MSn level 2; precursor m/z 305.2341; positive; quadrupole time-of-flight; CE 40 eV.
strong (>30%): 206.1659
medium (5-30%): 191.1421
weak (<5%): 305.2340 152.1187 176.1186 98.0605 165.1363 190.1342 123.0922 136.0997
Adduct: [M+H]+
Precursor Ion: C17H29N4O+
Formula: C17H28N4O
Smiles: CC(C)C(Nc1ccnc(C(C)(C)C)n1)C(=O)N1CCCC1
